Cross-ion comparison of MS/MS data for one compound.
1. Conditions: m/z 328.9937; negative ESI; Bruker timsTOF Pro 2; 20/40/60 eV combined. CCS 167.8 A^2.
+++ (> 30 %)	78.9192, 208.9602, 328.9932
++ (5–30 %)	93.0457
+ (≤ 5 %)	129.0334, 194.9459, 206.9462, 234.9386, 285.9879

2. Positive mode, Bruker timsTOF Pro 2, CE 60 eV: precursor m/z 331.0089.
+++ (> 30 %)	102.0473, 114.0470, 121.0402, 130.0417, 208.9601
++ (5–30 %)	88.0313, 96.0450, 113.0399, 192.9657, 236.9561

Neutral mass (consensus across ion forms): 330.0010 from 328.9937 as [M-H]-; 330.0016 from 331.0089 as [M+H]+
formula	C15H11BrN2O2
fragments	from the [M-H]- precursor, 285.9879 C14H9BrNO-, 208.9602 C9H6BrO-, 93.0457 C5H5N2-, 78.9192 Br-
smiles	c1cc(Br)cc2c1OCC(C(=O)Nc1ccncc1)=C2
